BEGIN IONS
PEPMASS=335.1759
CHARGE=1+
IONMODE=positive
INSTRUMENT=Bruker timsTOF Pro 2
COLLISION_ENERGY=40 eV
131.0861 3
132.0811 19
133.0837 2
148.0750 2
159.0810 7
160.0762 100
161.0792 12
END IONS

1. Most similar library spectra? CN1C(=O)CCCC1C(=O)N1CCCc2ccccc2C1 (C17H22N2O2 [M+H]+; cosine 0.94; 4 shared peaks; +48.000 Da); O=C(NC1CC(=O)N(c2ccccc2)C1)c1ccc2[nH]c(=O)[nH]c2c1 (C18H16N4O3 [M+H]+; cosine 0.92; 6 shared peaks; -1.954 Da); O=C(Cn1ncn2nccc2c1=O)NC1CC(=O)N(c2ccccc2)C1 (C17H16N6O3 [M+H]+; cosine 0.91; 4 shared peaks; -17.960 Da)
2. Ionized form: [M+H]+
3. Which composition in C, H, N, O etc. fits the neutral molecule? C21H22N2O2
4. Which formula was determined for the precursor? C21H23N2O2+
5. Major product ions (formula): 160.0762 C10H10NO+; 159.0810 C11H11O+; 132.0811 C9H10N+
6. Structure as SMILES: CN1C(=O)Cc2cc(CNC(=O)c3cccc4c3CCCC4)ccc21
7. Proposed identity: N-[(1-methyl-2-oxo-2,3-dihydro-1H-indol-5-yl)methyl]-5,6,7,8-tetrahydronaphthalene-1-carboxamide
